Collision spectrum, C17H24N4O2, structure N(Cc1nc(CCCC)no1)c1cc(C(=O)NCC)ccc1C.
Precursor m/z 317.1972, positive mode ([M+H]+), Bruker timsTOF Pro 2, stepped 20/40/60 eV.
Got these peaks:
<peaks>
91.0544 (13) [C7H7+]
118.0653 (19) [C8H8N+]
120.0813 (36) [C8H10N+]
146.0621 (14) [C9H8NO+]
148.0714 (10)
163.0874 (9) [C9H11N2O+]
191.1187 (100) [C11H15N2O+]
272.1401 (78) [C15H18N3O2+]
</peaks>
Collision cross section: 175.3
